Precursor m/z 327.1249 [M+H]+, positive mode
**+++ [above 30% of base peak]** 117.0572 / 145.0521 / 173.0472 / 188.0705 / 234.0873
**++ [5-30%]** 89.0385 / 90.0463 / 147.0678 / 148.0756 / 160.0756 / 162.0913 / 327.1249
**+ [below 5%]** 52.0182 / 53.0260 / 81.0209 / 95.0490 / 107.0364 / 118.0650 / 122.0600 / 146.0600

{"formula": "C17H15FN4O2", "fragments": "122.0600 C7H8NO+, 95.0490 C6H7O+, 89.0385 C7H5+", "rdbe": "12", "groups": "amide, methoxy, benzene ring, aryl fluoride", "smiles": "COc1ccc(-n2nnc(C(=O)Nc3ccccc3F)c2C)cc1", "instrument": "Orbitrap ID-X, MSn scans merged into one pseudo-MS2", "collision_energy": "NCE 15/20/40/60 merged"}
